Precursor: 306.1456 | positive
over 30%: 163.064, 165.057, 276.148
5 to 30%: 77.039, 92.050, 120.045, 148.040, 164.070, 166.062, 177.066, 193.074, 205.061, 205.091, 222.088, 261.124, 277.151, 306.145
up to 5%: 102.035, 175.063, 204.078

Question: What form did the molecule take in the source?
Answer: [M+H]+
Question: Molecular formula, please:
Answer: C15H19N3O4
Question: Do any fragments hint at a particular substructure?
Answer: 77.039 = phenyl
Question: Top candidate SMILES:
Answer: CCCCC(=O)Nc1nonc1-c1ccc(OC)c(OC)c1
Question: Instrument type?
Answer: Bruker timsTOF Pro 2
Question: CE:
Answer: 20/40/60 eV combined
Question: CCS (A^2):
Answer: 173.8
